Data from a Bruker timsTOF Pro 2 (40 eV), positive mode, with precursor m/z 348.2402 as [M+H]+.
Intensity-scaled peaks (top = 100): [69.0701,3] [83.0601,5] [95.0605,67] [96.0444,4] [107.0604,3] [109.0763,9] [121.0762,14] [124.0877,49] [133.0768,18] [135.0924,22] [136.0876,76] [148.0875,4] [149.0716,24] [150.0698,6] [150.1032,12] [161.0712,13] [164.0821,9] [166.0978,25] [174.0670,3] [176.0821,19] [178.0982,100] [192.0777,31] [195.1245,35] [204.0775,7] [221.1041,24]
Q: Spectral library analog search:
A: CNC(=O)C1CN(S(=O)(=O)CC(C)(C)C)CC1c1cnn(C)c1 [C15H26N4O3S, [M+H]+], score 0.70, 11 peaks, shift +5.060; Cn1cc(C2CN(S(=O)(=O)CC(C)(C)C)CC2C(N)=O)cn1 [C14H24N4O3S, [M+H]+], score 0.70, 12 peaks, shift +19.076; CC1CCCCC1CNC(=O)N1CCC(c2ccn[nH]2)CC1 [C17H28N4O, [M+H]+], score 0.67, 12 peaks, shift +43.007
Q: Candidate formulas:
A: C18H29N5O2 (+2.3 ppm), C17H34ClN3O2 (-3.0 ppm), C17H33NO6 (+6.2 ppm), C15H33N5O2S (-7.4 ppm); 13 CHNOPSFCl formulas within 10 ppm
Q: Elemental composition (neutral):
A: C18H29N5O2
Q: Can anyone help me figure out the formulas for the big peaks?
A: 178.0982 C9H12N3O+, 136.0876 C7H10N3+, 95.0605 C5H7N2+
Q: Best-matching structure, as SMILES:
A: Cn1cc(C2CN(C(=O)NC3CCCC(C)(C)C3)CC2C(N)=O)cn1
